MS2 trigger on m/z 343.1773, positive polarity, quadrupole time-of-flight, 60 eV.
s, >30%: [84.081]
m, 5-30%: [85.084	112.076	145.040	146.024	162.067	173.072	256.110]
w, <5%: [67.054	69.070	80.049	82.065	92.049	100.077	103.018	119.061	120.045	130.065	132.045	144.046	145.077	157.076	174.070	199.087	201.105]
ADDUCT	[M+H]+
NEUTRAL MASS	342.1692
FORMULA	C18H22N4O3
SMILES	CCCC(=O)N1CCCC(c2nc(-c3ccc(C(N)=O)cc3)no2)C1
